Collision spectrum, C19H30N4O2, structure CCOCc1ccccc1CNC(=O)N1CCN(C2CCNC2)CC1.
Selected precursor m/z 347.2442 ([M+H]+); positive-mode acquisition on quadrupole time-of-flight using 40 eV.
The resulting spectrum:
70.066   4%, 83.062   4%, 87.092   11%, 99.092   3%, 105.071   10%, 111.092   12%,
113.072   3%, 127.124   6%, 128.119   47%, 139.086   3%, 139.124   4%, 146.061   16%,
154.098   5%, 156.150   100%, 182.130   7%, 189.103   2%
Ion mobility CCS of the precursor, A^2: 172.1
